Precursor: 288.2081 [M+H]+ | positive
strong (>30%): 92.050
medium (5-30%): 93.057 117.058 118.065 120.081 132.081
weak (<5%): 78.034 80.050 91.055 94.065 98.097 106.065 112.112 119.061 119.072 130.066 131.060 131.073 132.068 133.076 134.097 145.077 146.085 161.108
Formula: C17H25N3O
Fragments: 161.108 C10H13N2+; 132.081 C9H10N+; 120.081 C8H10N+; 117.058 C8H7N+; 92.050 C6H6N+
Smiles: CC1CCCN(C(=O)CN(Cc2ccccn2)C2CC2)C1
Instrument: Bruker timsTOF Pro 2
Collision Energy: 60 eV
Ccs: 170.3
